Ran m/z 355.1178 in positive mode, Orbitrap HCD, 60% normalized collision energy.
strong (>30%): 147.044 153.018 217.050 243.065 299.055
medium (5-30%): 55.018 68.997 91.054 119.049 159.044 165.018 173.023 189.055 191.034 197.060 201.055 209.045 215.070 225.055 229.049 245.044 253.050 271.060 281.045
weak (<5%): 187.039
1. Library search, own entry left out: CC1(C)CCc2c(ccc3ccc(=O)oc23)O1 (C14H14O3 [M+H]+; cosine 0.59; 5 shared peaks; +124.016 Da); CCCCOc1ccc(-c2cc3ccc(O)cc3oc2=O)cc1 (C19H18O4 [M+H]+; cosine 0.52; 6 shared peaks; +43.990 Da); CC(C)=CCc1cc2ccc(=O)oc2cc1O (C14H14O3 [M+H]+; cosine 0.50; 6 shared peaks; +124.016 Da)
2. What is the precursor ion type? [M+H]+
3. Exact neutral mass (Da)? 354.1103
4. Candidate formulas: C12H20ClFN4O5 (-0.3 ppm), C20H18O6 (+0.5 ppm), C15H19ClF4N2O (-4.7 ppm); 50 CHNOPSFCl formulas within 5 ppm
5. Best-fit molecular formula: C20H18O6
6. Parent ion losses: C4H8 (butene) to 299.055
7. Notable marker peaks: 153.018 = flavonoid A-ring RDA ion (1,3A+); 91.054 = benzyl/tropylium
8. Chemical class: Phenylpropanoids and polyketides / Isoflavonoids
9. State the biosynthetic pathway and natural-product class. Shikimates and Phenylpropanoids / Isoflavonoids
10. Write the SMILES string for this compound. CC(C)=CCc1c(O)ccc(-c2coc3cc(O)cc(O)c3c2=O)c1O
11. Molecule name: Licoisoflavone A
12. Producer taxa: Lupinus albus, Sophora moorcroftiana and 8 more
